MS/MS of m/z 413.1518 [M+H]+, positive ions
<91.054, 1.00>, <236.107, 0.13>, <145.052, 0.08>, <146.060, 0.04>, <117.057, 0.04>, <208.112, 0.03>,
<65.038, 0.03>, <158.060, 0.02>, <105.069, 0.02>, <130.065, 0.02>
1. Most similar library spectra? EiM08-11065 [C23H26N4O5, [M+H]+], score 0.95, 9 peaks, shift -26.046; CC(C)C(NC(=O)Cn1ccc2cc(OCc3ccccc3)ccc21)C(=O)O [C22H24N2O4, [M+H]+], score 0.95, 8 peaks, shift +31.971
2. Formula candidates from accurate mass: C13H24N4O11 (+0.9 ppm), C20H26F2N2OS2 (-2.3 ppm), C22H24N2O4S (-2.8 ppm), C22H21F5O2 (-4.0 ppm), C19H25ClF4O3 (+4.1 ppm); 90 CHNOPSFCl formulas within 5 ppm
3. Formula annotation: C22H24N2O4S
4. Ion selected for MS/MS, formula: C22H25N2O4S+
5. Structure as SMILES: CSCCC(NC(=O)Cn1ccc2cc(OCc3ccccc3)ccc21)C(=O)O
6. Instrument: Orbitrap ID-X
7. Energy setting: NCE 60
